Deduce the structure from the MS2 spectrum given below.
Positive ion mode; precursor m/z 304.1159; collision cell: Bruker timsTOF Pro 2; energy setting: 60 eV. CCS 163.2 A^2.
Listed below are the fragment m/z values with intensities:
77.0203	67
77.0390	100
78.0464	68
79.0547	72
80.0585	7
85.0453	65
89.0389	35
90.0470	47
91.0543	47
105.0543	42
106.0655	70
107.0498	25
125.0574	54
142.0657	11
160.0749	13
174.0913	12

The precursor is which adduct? [M+H]+. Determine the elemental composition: C14H16F3NO3. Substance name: 2-[3-(4,4,4-trifluoro-2,2-dimethylbutanamido)phenyl]acetic acid. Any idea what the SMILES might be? CC(C)(CC(F)(F)F)C(=O)Nc1cccc(CC(=O)O)c1.
